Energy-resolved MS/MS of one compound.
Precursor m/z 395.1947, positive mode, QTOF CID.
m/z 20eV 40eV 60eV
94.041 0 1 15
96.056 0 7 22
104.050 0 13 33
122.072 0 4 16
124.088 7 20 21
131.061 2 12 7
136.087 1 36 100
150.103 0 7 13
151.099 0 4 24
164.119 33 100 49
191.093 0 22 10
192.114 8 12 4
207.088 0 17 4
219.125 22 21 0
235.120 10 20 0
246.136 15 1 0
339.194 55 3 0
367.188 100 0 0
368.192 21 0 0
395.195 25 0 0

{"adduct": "[M+H]+", "fragments": "246.136 C12H16N5O+; 235.120 C11H15N4O2+; 219.125 C11H15N4O+; 207.088 C9H11N4O2+; 192.114 C10H14N3O+; 191.093 C9H11N4O+; 164.119 C9H14N3+; 151.099 C7H11N4+", "formula": "C19H22N8O2", "smiles": "CCn1nccc1N1CCCC(NC(=O)Cn2nnc(-c3ccccc3)n2)C1=O"}
